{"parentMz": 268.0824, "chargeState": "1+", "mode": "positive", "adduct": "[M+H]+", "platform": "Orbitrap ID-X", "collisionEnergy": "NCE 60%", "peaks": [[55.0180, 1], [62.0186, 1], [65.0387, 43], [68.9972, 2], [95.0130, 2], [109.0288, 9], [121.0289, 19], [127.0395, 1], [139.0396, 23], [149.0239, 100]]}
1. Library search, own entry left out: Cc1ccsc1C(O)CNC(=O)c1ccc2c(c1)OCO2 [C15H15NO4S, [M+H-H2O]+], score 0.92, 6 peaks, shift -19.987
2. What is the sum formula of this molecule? C12H13NO6
3. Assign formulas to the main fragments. 149.0239 C8H5O3+, 121.0289 C7H5O2+, 109.0288 C6H5O2+, 65.0387 C5H5+
4. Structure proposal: CC(O)(CNC(=O)c1ccc2c(c1)OCO2)C(=O)O
